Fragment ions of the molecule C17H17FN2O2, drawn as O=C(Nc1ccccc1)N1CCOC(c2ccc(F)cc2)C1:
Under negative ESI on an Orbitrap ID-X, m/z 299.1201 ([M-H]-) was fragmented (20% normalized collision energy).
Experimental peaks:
299.120(15) <C17H16FN2O2->, 180.082(100), 160.076(92) <C10H10NO->, 151.056(4), 150.072(21) <C9H9FN->, 137.040(15), 123.025(2) <C7H4FO->, 119.050(3) <C8H7O->, 92.050(21) <C6H6N->
